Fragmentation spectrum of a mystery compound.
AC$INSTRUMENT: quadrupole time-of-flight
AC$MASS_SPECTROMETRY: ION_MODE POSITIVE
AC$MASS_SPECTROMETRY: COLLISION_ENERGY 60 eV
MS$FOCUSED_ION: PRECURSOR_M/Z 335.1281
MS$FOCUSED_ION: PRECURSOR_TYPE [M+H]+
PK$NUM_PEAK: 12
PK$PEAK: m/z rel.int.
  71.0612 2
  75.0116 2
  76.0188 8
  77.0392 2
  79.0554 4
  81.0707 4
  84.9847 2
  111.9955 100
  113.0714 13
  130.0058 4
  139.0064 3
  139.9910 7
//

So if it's [M+H]+, the molecule itself is 335.1281 - 1.0073 = 334.1208 Da.
Accurate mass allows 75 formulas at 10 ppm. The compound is C16H19ClN4O2 (+3.5 ppm, 9 rings plus double bonds).
Identify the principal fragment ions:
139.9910 C6H3ClNO+, loss of C10H17N3O
113.0714 C5H9N2O+, loss of C11H11ClN2O
111.9955 C5H3ClN+, loss of C11H17N3O2
81.0707 C6H9+, loss of C10H11ClN4O2
79.0554 C6H7+, loss of C10H13ClN4O2
76.0188 C5H2N+, loss of C11H18ClN3O2
Hit: 3-chloro-N-[(1S,3R)-3-[(5-ethyl-1,3,4-oxadiazol-2-yl)methyl]cyclopentyl]pyridine-2-carboxamide, C16H19ClN4O2, CCc1nnc(CC2CCC(NC(=O)c3ncccc3Cl)C2)o1
